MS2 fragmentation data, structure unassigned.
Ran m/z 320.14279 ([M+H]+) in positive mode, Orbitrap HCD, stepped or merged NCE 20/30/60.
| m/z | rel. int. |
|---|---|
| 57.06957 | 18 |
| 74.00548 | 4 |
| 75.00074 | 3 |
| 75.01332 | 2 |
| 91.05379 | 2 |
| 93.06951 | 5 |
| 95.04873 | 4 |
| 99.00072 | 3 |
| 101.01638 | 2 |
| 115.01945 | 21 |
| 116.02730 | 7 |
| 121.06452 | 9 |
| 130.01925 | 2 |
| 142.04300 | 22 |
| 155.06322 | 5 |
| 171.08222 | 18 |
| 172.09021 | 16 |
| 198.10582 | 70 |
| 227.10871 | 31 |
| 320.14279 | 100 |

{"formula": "C16H21N3O2S", "smiles": "CC(Oc1ccccc1)C(=O)Nc1nnc(CC(C)(C)C)s1"}
